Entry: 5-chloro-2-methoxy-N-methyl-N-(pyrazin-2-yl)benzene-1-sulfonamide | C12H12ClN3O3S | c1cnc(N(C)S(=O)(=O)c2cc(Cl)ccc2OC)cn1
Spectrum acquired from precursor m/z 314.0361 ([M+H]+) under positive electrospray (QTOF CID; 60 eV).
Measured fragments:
BEGIN PEAKS
• (79.030, 4) C4H3N2+
• (80.038, 100) C4H4N2+
• (108.056, 17) C5H6N3+
• (109.064, 10) C7H9O+
• (111.000, 6) C6H4Cl+
END PEAKS
Ion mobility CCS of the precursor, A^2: 167.3
